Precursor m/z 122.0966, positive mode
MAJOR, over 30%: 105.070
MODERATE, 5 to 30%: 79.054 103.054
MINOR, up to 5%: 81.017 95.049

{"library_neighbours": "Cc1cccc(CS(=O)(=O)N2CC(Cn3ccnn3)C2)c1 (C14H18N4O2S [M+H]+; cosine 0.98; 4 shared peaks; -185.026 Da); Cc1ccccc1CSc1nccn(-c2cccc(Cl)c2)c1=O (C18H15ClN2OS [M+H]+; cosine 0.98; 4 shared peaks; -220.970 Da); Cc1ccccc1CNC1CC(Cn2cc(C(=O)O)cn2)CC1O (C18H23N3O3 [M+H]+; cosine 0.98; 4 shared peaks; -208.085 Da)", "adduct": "[M+H]+", "formula": "C8H11N", "neutral_losses": "H3N (ammonia) to 105.070", "class": "Phenethylamines", "np_class": "Alkaloids; Tyrosine alkaloids", "groups": "primary amine, benzene ring", "smiles": "NCCc1ccccc1", "name": "Phenethylamine", "reported_from": "Senegalia berlandieri, Homo sapiens and 10 more", "instrument": "Orbitrap ID-X", "collision_energy": "30% (normalized)"}
